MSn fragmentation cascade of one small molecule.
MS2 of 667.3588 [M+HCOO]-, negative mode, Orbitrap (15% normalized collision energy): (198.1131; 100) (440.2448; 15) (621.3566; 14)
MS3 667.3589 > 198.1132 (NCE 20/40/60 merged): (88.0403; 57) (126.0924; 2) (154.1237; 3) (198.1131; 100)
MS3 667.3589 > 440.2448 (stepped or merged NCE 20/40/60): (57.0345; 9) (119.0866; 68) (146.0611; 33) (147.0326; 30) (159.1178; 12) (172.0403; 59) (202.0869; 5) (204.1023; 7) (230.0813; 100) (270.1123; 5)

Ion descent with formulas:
C37H51N2O9- -(C27H35NO6)-> C10H16NO3-
C37H51N2O9- -(C11H17NO4)-> C26H34NO5-
What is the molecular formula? C36H50N2O7
What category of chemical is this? Macrolactams
Metabolite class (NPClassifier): Polyketides > Macrolides
Translate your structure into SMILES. COC1C=CC=CC=CCC(OC(=O)C(C)NC(=O)C2CCCCC2)C(C)C(O)C(C)=CCCc2cc(O)cc(c2)NC(=O)C1
Known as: Trienomycin A
